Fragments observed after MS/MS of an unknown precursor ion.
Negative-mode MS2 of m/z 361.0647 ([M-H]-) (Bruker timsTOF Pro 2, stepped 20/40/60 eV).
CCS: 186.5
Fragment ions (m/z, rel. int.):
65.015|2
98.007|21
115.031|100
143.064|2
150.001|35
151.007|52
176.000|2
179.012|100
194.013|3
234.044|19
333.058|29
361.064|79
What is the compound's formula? C15H15ClN6OS. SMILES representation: Cc1cnc(C(C)(C)NC(=O)c2ccc(-n3cnnn3)cc2Cl)s1.
